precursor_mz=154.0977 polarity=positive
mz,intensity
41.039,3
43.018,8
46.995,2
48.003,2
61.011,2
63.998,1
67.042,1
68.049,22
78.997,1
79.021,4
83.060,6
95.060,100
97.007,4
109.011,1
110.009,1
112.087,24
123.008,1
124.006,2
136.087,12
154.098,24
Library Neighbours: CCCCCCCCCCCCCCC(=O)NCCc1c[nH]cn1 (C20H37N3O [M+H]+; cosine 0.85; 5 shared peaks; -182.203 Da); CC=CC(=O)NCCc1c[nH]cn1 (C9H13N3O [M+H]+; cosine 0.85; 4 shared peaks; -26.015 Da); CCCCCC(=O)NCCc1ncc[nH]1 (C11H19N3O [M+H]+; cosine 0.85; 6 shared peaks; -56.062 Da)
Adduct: [M+H]+
Candidate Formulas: C7H11N3O (+1.4 ppm)
Formula: C7H11N3O
Precursor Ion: C7H12N3O+
Neutral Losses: C2H2O (ketene) to 112.087
Np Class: Alkaloids > Histidine alkaloids > Imidazole alkaloids
Smiles: CC(=O)NCCc1cnc[nH]1
Name: N-Acetylhistamine
Reported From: Spinacia oleracea, Caenorhabditis elegans
Instrument: Orbitrap ID-X
Collision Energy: merged NCE 20/30/60
